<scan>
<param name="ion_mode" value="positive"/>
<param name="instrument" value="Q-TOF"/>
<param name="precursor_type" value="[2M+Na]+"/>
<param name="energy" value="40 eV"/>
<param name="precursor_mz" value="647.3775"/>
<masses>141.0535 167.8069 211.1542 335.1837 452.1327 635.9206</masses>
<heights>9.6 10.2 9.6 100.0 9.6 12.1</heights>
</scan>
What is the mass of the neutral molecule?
312.1950
Give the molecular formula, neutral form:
C18H24N4O
Give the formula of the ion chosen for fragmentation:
C36H48N8NaO2+
Enter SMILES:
Cc1nn(-c2ccccc2)cc1NC(=O)N1CCCCC(C)C1
